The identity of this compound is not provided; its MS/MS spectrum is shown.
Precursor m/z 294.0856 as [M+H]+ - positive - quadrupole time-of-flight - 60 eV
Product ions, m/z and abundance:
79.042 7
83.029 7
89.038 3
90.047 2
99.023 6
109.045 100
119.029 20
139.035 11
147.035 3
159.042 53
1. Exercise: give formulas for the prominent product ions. 159.042 C8H6F3+, 139.035 C8H5F2+, 119.029 C8H4F+, 109.045 C7H6F+
2. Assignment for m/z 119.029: C8H4F+
3. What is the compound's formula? C14H10F3N3O
4. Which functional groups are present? benzene ring; pyridine; trifluoromethyl
5. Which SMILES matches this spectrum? FC(F)(F)c1cccc(COc2nnc3ccccn23)c1
6. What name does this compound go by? 3-{[3-(trifluoromethyl)phenyl]methoxy}-[1,2,4]triazolo[4,3-a]pyridine
